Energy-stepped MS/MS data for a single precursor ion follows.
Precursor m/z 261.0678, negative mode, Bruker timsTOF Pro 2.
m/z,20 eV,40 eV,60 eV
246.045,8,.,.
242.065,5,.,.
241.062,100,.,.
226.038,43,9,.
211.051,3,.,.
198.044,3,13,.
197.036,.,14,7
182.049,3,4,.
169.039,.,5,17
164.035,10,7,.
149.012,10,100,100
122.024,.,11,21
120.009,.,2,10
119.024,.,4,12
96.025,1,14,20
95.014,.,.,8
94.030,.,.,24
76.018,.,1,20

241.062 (C13H9N2O3-) rules the low-energy spectrum, and 149.012 (C7H3NO3-) rules the high-energy one.
1. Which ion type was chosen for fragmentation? [M-H]-
2. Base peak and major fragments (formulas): 241.062 C13H9N2O3-, 226.038 C12H6N2O3-, 198.044 C11H6N2O2-, 197.036 C11H5N2O2-, 164.035 C8H6NO3-, 149.012 C7H3NO3-, 122.024 C6H4NO2-, 120.009 C6H2NO2-
3. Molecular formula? C13H11FN2O3
4. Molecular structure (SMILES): COc1ccc(O)c(NC(=O)c2ccncc2F)c1
